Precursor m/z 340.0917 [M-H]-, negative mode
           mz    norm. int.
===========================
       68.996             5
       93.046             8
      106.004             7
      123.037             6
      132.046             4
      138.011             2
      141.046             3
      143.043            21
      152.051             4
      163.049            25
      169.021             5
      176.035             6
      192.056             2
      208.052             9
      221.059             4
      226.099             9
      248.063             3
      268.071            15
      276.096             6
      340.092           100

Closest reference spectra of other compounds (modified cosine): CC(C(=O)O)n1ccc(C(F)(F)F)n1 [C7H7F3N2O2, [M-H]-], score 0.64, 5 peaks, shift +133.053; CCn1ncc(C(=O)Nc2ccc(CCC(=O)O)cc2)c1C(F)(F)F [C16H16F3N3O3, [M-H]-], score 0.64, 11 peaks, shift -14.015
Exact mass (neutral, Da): 341.0987
Which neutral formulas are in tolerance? C15H14F3N3O3 (+0.7 ppm), C13H19F3NO4P (-4.1 ppm), C8H20ClN9S2 (+5.3 ppm), C21H12FN3O (+7.4 ppm); 82 CHNOPSFCl formulas within 10 ppm
Elemental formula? C15H14F3N3O3
Output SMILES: c1(CNC(=O)c2cnn(CC)c2C(F)(F)F)cccc(C(=O)O)c1
Which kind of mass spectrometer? Bruker timsTOF Pro 2
Collision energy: 20/40/60 eV combined
CCS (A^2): 174.2
